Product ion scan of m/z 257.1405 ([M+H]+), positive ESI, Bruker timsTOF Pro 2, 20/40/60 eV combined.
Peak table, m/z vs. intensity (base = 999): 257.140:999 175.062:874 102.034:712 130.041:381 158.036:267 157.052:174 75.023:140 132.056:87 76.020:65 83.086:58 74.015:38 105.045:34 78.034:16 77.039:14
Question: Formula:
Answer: C14H16N4O
Question: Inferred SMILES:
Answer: N(CC1CCCC1)C(=O)c1nnc2ccccc2n1
